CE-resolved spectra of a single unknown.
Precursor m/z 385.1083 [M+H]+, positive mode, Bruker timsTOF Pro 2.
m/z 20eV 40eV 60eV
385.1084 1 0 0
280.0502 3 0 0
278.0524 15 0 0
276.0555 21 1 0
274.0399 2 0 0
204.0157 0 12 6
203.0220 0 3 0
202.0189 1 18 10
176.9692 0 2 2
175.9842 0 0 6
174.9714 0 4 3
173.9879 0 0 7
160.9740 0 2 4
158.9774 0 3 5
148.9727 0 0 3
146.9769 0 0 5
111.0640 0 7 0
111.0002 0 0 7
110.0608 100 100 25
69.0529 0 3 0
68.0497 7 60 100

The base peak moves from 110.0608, C6H8NO+, at the lowest energy to 68.0497, C4H6N+, at the highest.
{"fragments": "276.0555 C12H16Cl2NO2+; 202.0189 C9H10Cl2N+; 110.0608 C6H8NO+; 68.0497 C4H6N+", "formula": "C18H22Cl2N2O3", "smiles": "CCOC(=O)C(c1cc(Cl)cc(Cl)c1)N(CC)Cc1c(C)noc1C"}
